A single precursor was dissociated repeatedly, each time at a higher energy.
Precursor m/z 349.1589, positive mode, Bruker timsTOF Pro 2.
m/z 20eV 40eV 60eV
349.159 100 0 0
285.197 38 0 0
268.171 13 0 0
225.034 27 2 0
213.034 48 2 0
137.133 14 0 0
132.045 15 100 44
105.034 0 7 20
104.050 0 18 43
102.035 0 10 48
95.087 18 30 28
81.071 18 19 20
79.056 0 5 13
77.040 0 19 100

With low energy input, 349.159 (C18H25N2O3S+) is the prominent product ion; with high energy input, 77.040 (C6H5+) is.
ADDUCT	[M+H]+
FORMULA	C18H24N2O3S
SMILES	O=S(=O)(Cc1noc2ccccc12)N1CCCC1C1CCCCC1
